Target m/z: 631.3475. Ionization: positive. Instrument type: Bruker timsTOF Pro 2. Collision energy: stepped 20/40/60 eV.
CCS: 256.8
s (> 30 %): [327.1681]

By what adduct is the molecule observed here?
[2M+Na]+
Empirical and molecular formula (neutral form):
C17H24N2O3
Top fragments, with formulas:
327.1681 C17H24N2NaO3+
